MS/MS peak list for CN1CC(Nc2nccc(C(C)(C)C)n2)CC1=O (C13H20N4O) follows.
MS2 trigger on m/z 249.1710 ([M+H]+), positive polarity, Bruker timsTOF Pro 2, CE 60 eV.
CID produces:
**s (above 30% of base peak)** 98.060 [C5H8NO+]	122.072 [C6H8N3+]
**m (5-30%)** 70.066 [C4H8N+]	80.050 [C5H6N+]	81.057 [C5H7N+]	94.065	95.073	136.087 [C7H10N3+]	137.095
**w (below 5%)** 105.045 [C6H5N2+]	109.064	146.072 [C8H8N3+]
